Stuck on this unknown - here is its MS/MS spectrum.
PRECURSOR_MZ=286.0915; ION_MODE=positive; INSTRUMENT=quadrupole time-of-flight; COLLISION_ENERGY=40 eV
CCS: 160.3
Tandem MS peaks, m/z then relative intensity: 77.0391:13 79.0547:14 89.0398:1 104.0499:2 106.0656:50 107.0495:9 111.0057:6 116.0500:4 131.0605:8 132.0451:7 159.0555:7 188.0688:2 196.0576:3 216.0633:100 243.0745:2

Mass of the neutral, [M+H]+ basis: 286.0915 - 1.0073 = 285.0842 Da
Elemental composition C11H10F3N5O (+1.7 ppm, RDBE 8), picked from 27 formulas within 10 ppm.
MS2 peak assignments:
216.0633 C10H9F3NO+, loss of CH2N4
196.0576 C10H8F2NO+, loss of CH3FN4
132.0451 C8H6NO+, loss of C3H5F3N4
116.0500 C8H6N+, loss of C3H5F3N4O
111.0057 C3H2F3O+, loss of C8H9N5
106.0656 C7H8N+, loss of C4H3F3N4O
79.0547 C6H7+, loss of C5H4F3N5O
77.0391 C6H5+, loss of C5H6F3N5O; phenyl
Interpreted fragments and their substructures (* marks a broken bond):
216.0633 *Cc1cccc(NC(=O)CC(F)(F)F)c1
111.0057 *C(=O)CC(F)(F)F
106.0656 *Cc1cccc(N*)c1
79.0547 *c1cccc(*)c1
Assigned: 3,3,3-trifluoro-N-{3-[(2H-1,2,3,4-tetrazol-5-yl)methyl]phenyl}propanamide / C11H10F3N5O / O=C(CC(F)(F)F)Nc1cccc(Cc2nn[nH]n2)c1
